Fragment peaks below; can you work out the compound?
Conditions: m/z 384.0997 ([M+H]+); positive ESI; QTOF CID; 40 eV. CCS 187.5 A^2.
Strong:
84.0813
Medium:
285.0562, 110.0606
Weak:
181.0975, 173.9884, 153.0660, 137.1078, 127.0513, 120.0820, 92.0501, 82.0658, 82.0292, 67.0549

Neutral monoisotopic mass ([M+H]+): 384.0997 - 1.0073 = 383.0924 Da
10 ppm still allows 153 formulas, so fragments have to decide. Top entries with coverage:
C12H14FN9O3S 0.0 ppm, 100%
C13H20Cl2FN5O3 -0.8 ppm, 100%
C16H19Cl2N5O2 +2.2 ppm, 100%
C11H21N5O6S2 -2.4 ppm, 100%
Fragment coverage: C16H19Cl2N5O2 equals C11H21N5O6S2. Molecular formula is C16H19Cl2N5O2 (+2.2 ppm, RDBE 9).
The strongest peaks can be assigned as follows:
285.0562 C13H15Cl2N2O+, loss of C3H5N3O
110.0606 C6H8NO+, loss of C10H12Cl2N4O
84.0813 C5H10N+, loss of C11H10Cl2N4O2; tetrahydropyridinium (piperidine type)
82.0658 C5H8N+, loss of C11H12Cl2N4O2
The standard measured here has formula C16H19Cl2N5O2 and structure Cc1cc(Cl)c(NC(=O)N2CCCC(n3cc(CO)nn3)C2)cc1Cl.
Similar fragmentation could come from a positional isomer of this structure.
